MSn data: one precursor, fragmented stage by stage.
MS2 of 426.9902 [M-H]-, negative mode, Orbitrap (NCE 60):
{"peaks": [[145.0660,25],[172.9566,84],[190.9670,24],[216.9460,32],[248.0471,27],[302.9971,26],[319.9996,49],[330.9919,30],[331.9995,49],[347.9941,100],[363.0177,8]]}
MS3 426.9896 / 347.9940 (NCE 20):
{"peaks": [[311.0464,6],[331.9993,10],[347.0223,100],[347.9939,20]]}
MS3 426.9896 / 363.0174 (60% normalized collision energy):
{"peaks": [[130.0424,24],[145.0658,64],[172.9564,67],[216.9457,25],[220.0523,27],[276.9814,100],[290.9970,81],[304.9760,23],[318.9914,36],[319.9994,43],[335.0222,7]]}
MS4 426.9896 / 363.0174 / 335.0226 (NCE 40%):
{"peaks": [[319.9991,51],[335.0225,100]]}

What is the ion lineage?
C19H14Cl3O5-, minus C2H4ClO gives C17H10Cl2O4-
C19H14Cl3O5-, minus CHClO gives C18H13Cl2O4-, minus CO gives C17H13Cl2O3-
formula: C19H15Cl3O5
class: Phenylpropanoids and polyketides > Depsides and depsidones
smiles: CC=C(C)c1c(Cl)c(O)c(C)c2c1Oc1c(Cl)c(O)c(Cl)c(C)c1C(=O)O2
name: Ustin
reported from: Aspergillus nidulans, Aspergillus unguis
